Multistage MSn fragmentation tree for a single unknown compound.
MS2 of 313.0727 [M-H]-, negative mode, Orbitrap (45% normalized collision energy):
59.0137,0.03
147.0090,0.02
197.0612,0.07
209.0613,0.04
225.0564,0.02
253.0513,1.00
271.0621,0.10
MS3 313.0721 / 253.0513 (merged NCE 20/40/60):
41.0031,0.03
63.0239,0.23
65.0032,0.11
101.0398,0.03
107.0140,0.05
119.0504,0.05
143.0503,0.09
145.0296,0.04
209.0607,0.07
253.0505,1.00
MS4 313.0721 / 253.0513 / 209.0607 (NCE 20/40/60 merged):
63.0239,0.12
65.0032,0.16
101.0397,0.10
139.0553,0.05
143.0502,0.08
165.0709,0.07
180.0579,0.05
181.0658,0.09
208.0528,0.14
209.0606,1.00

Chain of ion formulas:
C17H13O6-, minus C2H4O2 gives C15H9O4-, minus CO2 gives C14H9O2-
Question: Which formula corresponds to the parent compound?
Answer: C17H14O6
Question: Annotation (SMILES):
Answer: CC(=O)OC1C(=O)c2c(O)cc(O)cc2OC1c1ccccc1
Question: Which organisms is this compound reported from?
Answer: Populus yunnanensis, Populus tristis and 10 more
